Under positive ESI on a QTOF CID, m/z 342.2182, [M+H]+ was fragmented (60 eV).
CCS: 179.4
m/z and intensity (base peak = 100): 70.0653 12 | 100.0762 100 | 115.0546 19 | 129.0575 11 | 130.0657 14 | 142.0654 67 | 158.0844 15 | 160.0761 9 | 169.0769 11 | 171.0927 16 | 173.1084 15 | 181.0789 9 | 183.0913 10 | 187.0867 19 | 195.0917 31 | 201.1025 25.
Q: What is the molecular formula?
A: C20H27N3O2
Q: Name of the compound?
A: (2-{3-[(morpholin-4-yl)methyl]piperidin-1-yl}quinolin-3-yl)methanol
Q: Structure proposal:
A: OCc1cc2ccccc2nc1N1CCCC(CN2CCOCC2)C1
